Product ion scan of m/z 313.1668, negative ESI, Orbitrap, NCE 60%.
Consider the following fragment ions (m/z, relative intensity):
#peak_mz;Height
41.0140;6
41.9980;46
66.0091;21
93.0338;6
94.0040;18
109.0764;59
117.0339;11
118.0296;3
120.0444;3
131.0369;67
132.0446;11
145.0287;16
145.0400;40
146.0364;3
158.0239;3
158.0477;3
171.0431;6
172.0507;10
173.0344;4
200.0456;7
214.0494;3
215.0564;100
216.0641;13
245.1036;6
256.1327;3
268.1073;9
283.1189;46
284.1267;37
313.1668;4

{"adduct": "[M-H]-", "formula": "C17H22N4O2", "smiles": "CCOc1ccc(Cc2n[nH]c(NC3CCCC3)nc2=O)cc1"}
